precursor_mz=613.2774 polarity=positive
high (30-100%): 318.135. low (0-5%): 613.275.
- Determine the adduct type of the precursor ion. [2M+Na]+
- Formula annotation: C16H17N5O
- Instrument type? Bruker timsTOF Pro 2
- Energy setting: 20 eV
- CCS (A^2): 240.8
